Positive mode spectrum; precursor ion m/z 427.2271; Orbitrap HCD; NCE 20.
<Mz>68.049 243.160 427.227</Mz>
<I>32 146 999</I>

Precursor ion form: [M+H]+. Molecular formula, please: C22H30N6OS. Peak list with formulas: 243.160 C14H19N4+, 68.049 C4H6N+. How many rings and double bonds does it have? 11. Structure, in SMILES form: Cc1cc(N2CCN(C3CNC(C(=O)N4CCSC4)C3)CC2)n(-c2ccccc2)n1. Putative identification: Teneligliptin.
